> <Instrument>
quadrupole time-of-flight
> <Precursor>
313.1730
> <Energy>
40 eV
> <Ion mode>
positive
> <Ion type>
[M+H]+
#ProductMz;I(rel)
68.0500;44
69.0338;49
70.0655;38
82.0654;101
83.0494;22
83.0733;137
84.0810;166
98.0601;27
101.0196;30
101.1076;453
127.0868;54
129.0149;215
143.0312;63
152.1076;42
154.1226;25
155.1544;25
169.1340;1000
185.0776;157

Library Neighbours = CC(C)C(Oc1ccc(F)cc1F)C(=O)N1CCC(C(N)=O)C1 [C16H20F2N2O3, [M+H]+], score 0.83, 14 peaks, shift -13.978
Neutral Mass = 312.1649
Formula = C16H22F2N2O2
Diagnostic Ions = 70.0655 = pyrrolinium (proline/pyrrolidine immonium)
Smiles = CC(C)C(Oc1ccc(F)cc1F)C(=O)N1CCC(CN)C1
